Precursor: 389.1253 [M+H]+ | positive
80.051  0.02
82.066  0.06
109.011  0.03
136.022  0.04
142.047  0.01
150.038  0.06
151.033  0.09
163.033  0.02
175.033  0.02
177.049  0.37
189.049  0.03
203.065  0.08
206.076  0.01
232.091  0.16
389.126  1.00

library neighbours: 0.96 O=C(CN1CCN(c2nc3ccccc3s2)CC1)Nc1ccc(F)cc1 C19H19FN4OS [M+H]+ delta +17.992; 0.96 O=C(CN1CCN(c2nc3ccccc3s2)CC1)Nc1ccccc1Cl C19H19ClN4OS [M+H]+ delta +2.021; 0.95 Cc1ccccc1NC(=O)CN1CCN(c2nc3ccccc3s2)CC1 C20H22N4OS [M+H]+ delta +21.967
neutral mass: 388.1169
formula: C19H18F2N4OS
groups: amide; tertiary amine; benzene ring; piperazine; thiazole; aryl fluoride
smiles: C1CN(c2nc3ccccc3s2)CCN1CC(=O)Nc1cc(F)cc(F)c1
instrument: Bruker timsTOF Pro 2
collision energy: 20/40/60 eV combined
ccs: 194.6
